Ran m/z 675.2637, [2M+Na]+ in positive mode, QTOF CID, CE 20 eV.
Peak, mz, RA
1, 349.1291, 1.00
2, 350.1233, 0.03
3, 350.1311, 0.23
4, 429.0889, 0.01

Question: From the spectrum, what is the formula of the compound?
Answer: C17H18N4O3
